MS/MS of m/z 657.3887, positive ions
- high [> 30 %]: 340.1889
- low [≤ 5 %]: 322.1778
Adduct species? [2M+Na]+. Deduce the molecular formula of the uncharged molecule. C19H27NO3. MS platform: Bruker timsTOF Pro 2. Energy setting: 40 eV. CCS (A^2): 254.2.
